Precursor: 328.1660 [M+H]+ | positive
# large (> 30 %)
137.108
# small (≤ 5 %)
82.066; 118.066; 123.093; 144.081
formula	C18H21N3O3
fragments	137.108 C8H13N2+
rdbe	10
groups	carboxylic acid, amide, benzene ring, pyrazole
smiles	Cc1nn(C)c(C)c1C(C)C(=O)N1CC(C(=O)O)c2ccccc21
name	1-[2-(1,3,5-trimethyl-1H-pyrazol-4-yl)propanoyl]-2,3-dihydro-1H-indole-3-carboxylic acid
instrument	Bruker timsTOF Pro 2
collision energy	40 eV
ccs	174.9
